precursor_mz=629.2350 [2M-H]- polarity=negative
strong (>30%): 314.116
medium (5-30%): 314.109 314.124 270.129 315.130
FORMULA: C16H17N3O4
FRAGMENTS: 314.116 C16H16N3O4-
INSTRUMENT: Bruker timsTOF Pro 2
COLLISION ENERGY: 20 eV
CCS: 243.8
